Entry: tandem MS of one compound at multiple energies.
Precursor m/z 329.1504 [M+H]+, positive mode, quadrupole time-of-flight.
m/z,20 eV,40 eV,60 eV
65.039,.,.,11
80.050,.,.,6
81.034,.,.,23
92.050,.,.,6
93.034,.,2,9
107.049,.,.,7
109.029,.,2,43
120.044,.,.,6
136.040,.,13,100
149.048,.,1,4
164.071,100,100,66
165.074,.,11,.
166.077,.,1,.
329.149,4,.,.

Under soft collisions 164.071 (C9H10NO2+) leads; under hard collisions 136.040 (C7H6NO2+) leads.
FRAGMENTS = 164.071 C9H10NO2+, 136.040 C7H6NO2+, 109.029 C6H5O2+, 81.034 C5H5O+, 65.039 C5H5+
FORMULA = C18H20N2O4
SMILES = COc1ccc(C)cc1NC(=O)CNc1cccc2c1OCCO2
